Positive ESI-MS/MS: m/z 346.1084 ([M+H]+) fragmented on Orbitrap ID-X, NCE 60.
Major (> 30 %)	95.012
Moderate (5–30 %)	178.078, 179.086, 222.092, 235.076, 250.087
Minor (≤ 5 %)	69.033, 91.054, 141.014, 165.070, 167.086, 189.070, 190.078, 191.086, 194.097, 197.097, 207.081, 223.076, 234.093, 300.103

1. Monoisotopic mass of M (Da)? 345.1001
2. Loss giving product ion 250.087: C5H4O2
3. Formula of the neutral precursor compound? C21H15NO4
4. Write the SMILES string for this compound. Cc1cc(NC(=O)c2ccco2)ccc1-c1cc2ccccc2oc1=O
